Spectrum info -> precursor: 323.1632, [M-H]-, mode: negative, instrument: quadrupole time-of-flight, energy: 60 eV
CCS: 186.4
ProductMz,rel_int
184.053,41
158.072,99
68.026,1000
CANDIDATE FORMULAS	C19H23F3O (+1.2 ppm), C14H21FN6O2 (-1.6 ppm), C17H20N6O (+1.9 ppm), C17H28N2S2 (+3.3 ppm), C18H25FO4 (-9.9 ppm); 35 CHNOPSFCl formulas within 10 ppm
FORMULA	C17H20N6O
FRAGMENTS	184.053 C10H6N3O-, 158.072 C9H8N3-, 68.026 C2H2N3-
RDBE	11
SMILES	CC(C)n1nc(-c2ccccc2)cc1NC(=O)CCn1cncn1
